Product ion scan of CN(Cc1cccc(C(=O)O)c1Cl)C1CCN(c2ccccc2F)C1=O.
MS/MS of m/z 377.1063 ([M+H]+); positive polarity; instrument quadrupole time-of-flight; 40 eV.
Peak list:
105.034 : 7 <C7H5O+>
124.057 : 19 <C7H7FN+>
133.029 : 29
138.073 : 5 <C8H9FN+>
153.011 : 6
169.006 : 100
179.098 : 3 <C10H12FN2+>
207.094 : 5
226.063 : 8 <C11H13ClNO2+>
292.054 : 3
CCS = 186.9
